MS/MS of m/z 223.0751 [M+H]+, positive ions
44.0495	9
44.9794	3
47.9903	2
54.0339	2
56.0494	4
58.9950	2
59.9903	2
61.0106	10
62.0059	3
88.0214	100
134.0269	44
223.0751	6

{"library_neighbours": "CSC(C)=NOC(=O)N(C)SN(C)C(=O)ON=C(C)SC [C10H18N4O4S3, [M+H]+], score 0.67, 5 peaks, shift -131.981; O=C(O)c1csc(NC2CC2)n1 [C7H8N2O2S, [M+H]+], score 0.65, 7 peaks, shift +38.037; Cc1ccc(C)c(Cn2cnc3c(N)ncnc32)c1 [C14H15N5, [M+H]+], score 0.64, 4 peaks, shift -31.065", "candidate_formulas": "C15H10O2 (-1.2 ppm), C7H14N2O4S (+1.8 ppm), C8H10N6S (-4.2 ppm); 9 CHNOPSFCl formulas within 5 ppm", "formula": "C7H14N2O4S", "precursor_ion": "C7H15N2O4S+", "class": "Carboxylic acids and derivatives / Amino acids, peptides, and analogues", "np_class": "Amino acids and Peptides / Small peptides / Aminoacids", "name": "L-cystathionine", "smiles": "NC(CCSCC(N)C(=O)O)C(=O)O", "instrument": "Orbitrap ID-X, MSn scans merged into one pseudo-MS2", "collision_energy": "merged NCE 15/20/40/60"}
